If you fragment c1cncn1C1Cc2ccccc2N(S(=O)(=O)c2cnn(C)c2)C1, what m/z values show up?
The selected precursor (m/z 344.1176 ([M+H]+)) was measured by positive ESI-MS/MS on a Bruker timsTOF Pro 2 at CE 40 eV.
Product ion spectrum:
               m/z Relative intensity         annotation
          130.0661                100             C9H8N+
          145.0076                 24         C4H5N2O2S+
          169.0767                 14           C11H9N2+
          129.0125                  9          C4H5N2OS+
           97.0401                  3
CCS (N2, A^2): 174.2
